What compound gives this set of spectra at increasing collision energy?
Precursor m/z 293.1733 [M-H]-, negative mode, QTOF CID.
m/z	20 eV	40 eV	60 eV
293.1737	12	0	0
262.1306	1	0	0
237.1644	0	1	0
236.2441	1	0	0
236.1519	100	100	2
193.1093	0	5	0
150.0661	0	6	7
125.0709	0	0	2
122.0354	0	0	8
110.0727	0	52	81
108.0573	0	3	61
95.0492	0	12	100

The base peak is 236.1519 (C11H18N5O-) when the collision energy is low and 95.0492 (C6H7O-) when it is high.
Top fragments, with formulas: 236.1519 C11H18N5O-, 110.0727 C5H8N3-, 108.0573 C5H6N3-, 95.0492 C6H7O-. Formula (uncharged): C13H22N6O2. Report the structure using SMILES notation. CNC(=O)NC1CCN(CC(=O)Nc2cc(C)nn2C)C1.
